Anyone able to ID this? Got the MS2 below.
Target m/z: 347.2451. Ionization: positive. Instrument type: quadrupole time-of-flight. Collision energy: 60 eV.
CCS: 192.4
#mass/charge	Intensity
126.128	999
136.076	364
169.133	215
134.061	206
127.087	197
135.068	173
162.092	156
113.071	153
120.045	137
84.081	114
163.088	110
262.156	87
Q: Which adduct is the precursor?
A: [M+H]+
Q: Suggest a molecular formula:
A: C19H30N4O2
Q: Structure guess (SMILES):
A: CC(CN1CCCCC1)NC(=O)N1CCN(c2cccc(O)c2)CC1
